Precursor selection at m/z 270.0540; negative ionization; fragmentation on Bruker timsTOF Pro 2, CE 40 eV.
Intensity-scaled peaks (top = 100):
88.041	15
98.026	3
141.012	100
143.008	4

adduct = [M-H]-
formula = C12H14ClNO4
smiles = Cc1c(Cl)cccc1OCC(=O)NC(C)C(=O)O
